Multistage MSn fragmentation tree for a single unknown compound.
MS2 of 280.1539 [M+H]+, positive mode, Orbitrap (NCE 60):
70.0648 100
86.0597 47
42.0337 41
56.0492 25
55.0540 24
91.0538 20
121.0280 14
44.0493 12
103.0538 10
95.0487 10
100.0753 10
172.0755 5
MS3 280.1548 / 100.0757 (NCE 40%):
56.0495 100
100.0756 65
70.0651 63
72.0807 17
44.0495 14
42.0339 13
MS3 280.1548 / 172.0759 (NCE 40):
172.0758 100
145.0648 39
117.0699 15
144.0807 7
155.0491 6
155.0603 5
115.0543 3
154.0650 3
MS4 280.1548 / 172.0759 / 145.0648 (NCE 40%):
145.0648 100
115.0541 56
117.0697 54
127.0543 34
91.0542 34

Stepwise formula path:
C15H22NO4+, minus C10H12O3 gives C5H10NO+
C15H22NO4+, minus C4H12O3 gives C11H10NO+, minus CHN gives C10H9O+
FORMULA	C15H21NO4
SMILES	CCC1COCCN1CCOc1cccc(C(=O)O)c1
